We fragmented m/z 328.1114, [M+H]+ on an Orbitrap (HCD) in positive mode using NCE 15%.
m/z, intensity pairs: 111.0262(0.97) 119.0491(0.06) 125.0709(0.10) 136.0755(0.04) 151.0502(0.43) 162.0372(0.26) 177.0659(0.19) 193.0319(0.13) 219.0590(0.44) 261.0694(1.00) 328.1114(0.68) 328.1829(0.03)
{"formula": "C17H17N3O2S", "smiles": "COc1ccc(NC(=O)CC(c2ccsc2)n2cccc2)cn1"}
